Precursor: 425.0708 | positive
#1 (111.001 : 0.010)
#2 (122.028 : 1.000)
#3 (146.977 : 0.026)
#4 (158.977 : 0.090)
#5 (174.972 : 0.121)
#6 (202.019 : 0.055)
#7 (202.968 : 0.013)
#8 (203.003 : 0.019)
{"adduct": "[M+H]+", "formula": "C16H22Cl2N2O5S", "fragments": "202.019 C9H10Cl2N+; 174.972 C7H5Cl2O+; 122.028 C3H8NO2S+", "smiles": "CCOC(=O)C(c1cc(Cl)cc(Cl)c1)N(CC)C(=O)CN(C)S(C)(=O)=O", "instrument": "Bruker timsTOF Pro 2", "collision_energy": "40 eV", "ccs": "197.8"}
